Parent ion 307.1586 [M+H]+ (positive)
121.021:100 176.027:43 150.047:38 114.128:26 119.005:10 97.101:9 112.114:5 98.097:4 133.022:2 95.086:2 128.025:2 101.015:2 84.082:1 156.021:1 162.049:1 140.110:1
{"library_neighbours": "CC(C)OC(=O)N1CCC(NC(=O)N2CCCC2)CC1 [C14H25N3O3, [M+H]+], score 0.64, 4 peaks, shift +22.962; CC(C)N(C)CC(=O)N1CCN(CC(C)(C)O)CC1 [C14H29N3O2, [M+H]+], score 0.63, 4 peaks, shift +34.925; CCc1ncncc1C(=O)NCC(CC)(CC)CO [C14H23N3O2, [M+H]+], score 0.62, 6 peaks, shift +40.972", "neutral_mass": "306.1503", "candidate_formulas": "C12H20F2N4O3 (+3.2 ppm), C12H23FN4O2S (-4.1 ppm), C7H18F4N8O (-8.6 ppm); 26 CHNOPSFCl formulas within 10 ppm", "formula": "C12H20F2N4O3", "fragments": "176.027 C5H4F2N3O2+, 150.047 C4H6F2N3O+, 121.021 C3H3F2N2O+, 119.005 C3HF2N2O+, 114.128 C7H16N+", "smiles": "CCC(CC)C(O)CNC(=O)NCc1nc(C(F)F)no1", "instrument": "Bruker timsTOF Pro 2", "collision_energy": "40 eV"}
